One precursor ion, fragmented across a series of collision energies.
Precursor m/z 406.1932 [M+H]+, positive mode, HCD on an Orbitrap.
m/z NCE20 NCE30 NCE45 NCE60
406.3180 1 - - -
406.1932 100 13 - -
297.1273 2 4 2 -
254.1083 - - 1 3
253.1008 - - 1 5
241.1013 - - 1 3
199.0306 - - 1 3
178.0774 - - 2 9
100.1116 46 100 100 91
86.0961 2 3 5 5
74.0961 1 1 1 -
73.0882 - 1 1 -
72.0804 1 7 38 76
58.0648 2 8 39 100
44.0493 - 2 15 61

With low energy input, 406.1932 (C26H29ClNO+) is the prominent product ion; with high energy input, 58.0648 (C3H8N+) is.
{"fragments": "100.1116 C6H14N+, 72.0804 C4H10N+, 58.0648 C3H8N+, 44.0493 C2H6N+", "formula": "C26H28ClNO", "name": "Enclomiphene", "smiles": "CCN(CC)CCOc1ccc(C(=C(Cl)c2ccccc2)c2ccccc2)cc1"}
